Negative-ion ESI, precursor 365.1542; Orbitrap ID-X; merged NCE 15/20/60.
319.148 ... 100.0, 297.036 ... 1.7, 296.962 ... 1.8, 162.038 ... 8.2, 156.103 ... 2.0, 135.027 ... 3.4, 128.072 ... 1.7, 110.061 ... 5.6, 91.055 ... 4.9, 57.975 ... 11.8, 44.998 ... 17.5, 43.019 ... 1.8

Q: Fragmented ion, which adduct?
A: [M+HCOO]-
Q: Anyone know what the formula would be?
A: C17H24N2O2S
Q: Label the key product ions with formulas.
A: 319.148 C17H23N2O2S-; 162.038 C9H8NS-; 110.061 C6H8NO-; 57.975 CNS-; 44.998 CHO2-
Q: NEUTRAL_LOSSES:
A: CH2O2 (formic acid from the adduct) to 319.148
Q: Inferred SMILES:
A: S=C(NCCc1ccccc1)N1CCC(C(=O)OCC)CC1
Q: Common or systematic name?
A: ethyl 1-[(2-phenylethyl)carbamothioyl]piperidine-4-carboxylate
